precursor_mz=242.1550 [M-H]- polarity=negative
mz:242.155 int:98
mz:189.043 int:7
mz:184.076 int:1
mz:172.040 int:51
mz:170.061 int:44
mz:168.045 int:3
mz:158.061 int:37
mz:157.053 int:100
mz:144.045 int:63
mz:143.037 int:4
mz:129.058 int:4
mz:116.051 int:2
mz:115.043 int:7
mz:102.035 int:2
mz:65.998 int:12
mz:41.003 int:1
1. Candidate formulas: C16H21NO (-0.2 ppm), C6H19F2N7O (+1.5 ppm), C13H22FNO2 (-4.9 ppm)
2. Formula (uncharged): C16H21NO
3. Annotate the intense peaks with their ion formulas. 170.061 C11H8NO-, 157.053 C10H7NO-, 144.045 C9H6NO-
4. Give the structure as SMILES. CCCCCCCc1cc(=O)c2ccccc2[nH]1
5. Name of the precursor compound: 2-heptylquinolin-4(1H)-one
6. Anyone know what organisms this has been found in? Ruta graveolens, Pseudomonas aeruginosa
7. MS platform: Orbitrap ID-X, MSn scans merged into one pseudo-MS2
8. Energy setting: NCE 20/40/60 merged
